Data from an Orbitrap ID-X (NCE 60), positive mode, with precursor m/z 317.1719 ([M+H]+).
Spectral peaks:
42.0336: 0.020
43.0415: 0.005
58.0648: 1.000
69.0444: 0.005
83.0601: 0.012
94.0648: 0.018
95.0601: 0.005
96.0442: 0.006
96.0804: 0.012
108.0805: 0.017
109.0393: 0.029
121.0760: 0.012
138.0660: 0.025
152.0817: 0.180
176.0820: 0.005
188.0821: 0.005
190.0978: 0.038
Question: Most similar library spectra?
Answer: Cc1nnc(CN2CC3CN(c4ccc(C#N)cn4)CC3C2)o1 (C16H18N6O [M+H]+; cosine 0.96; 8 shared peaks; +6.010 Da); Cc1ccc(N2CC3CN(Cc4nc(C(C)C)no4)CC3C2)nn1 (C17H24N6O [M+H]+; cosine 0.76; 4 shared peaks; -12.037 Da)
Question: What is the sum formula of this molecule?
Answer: C15H20N6O2
Question: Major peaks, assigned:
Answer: 190.0978 C10H12N3O+, 152.0817 C7H10N3O+, 58.0648 C3H8N+
Question: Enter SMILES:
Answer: COc1ccnc(N2CC3CN(Cc4nc(C)no4)CC3C2)n1
